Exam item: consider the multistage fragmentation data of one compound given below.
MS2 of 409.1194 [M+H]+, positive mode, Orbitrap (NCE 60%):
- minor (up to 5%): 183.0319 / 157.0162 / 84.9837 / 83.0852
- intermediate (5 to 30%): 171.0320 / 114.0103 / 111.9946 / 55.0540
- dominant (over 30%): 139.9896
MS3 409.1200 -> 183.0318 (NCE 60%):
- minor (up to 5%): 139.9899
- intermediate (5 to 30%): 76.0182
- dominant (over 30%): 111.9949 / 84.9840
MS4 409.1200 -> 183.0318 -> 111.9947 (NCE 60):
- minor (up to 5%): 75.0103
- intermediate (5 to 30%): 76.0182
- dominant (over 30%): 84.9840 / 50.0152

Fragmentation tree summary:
C19H23Cl2N4O2+ -(C11H15ClN2O)-> C8H8ClN2O+ -(C3H5NO)-> C5H3ClN+
{"formula": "C19H22Cl2N4O2", "smiles": "CC(C)CC(CN(C)C(=O)c1ccncc1Cl)NC(=O)c1ccncc1Cl"}
